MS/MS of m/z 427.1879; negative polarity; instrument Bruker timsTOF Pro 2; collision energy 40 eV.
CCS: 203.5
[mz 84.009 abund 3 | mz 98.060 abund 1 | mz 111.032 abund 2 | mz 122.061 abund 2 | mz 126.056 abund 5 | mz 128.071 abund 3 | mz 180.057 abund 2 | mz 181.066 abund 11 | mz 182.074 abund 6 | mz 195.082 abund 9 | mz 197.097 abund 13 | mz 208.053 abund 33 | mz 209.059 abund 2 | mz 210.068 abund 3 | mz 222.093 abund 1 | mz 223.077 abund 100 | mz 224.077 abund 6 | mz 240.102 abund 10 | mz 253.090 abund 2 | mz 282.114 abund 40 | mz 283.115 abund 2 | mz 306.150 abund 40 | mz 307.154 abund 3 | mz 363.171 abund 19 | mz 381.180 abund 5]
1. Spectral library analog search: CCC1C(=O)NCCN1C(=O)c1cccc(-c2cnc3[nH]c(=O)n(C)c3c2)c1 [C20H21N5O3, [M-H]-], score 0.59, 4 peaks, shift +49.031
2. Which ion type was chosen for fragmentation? [M+HCOO]-
3. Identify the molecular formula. C22H26N2O4
4. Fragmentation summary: 363.171 C22H23N2O3-; 306.150 C20H20NO2-; 282.114 C17H16NO3-; 240.102 C15H14NO2-; 223.077 C15H11O2-; 208.053 C14H8O2-; 197.097 C14H13O-; 181.066 C13H9O-
5. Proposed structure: CNC(=O)CC1CN(C(=O)c2cc(OC)ccc2-c2ccccc2C)CC1O
